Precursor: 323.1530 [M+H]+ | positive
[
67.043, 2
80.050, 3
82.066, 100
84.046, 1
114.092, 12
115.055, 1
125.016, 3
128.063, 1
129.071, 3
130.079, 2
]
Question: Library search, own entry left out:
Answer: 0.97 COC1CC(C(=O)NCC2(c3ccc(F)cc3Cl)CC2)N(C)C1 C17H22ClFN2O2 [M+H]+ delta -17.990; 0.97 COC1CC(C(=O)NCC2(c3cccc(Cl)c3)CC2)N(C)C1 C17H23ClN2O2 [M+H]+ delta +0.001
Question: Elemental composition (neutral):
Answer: C17H23ClN2O2
Question: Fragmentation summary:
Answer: 114.092 C6H12NO+; 82.066 C5H8N+
Question: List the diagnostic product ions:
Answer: 125.016 = chlorobenzyl
Question: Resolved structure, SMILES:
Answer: COC1CC(C(=O)NCC2(c3ccccc3Cl)CC2)N(C)C1
Question: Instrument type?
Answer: Bruker timsTOF Pro 2
Question: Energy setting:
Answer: 60 eV
Question: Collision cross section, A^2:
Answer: 173.7
